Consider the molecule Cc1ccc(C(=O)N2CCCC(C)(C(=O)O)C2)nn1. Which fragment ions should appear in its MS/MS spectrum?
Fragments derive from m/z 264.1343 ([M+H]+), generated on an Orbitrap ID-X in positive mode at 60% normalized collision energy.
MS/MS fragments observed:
mz,intensity
53.002,8
65.038,100
66.034,6
79.054,4
81.070,6
82.065,16
93.045,27
95.060,3
96.081,13
97.088,17
98.096,3
139.050,41
150.066,11
218.130,3
